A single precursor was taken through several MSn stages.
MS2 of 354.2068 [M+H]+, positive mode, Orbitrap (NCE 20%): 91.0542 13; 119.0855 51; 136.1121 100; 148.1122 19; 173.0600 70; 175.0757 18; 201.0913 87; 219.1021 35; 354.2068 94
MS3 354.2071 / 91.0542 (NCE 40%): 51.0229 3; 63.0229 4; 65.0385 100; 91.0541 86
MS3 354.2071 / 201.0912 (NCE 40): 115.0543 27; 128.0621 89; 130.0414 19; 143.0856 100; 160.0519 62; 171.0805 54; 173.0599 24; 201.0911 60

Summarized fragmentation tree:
C22H28NO3+, minus C15H21NO3 gives C7H7+
C22H28NO3+, minus C9H15NO gives C13H13O2+
Question: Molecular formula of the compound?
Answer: C22H27NO3
Question: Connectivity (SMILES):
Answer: CC(CNCC1(c2ccc3c(c2)OCO3)CCOCC1)c1ccccc1
